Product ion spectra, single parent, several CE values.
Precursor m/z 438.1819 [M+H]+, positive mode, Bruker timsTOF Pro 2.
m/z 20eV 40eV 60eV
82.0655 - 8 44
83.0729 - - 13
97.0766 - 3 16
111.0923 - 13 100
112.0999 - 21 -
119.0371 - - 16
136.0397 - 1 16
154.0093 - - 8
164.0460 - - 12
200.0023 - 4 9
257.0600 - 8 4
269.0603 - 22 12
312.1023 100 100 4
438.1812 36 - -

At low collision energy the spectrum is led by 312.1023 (C13H18N3O4S+); at high energy, 111.0923 (C6H11N2+) takes over.
Main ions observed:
312.1023 C13H18N3O4S+, 136.0397 C7H6NO2+, 112.0999 C6H12N2+, 111.0923 C6H11N2+, 97.0766 C5H9N2+, 83.0729 C5H9N+, 82.0655 C5H8N+
Anyone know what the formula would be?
C19H27N5O5S
Give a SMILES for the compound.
Cc1cc(S(=O)(=O)N2CCCN(Cc3noc(C(C)(C)C)n3)CC2)ccc1[N+](=O)[O-]
